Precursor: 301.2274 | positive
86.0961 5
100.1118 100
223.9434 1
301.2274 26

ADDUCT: [M+H]+
NEUTRAL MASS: 300.2202
FORMULA: C19H28N2O
PRECURSOR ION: C19H29N2O+
FRAGMENTS: 100.1118 C6H14N+; 86.0961 C5H12N+
SMILES: CCN(CC)C(C)C(=O)Nc1c2c(cc3c1CCC3)CCC2
INSTRUMENT: Orbitrap ID-X
COLLISION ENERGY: 20% (normalized)
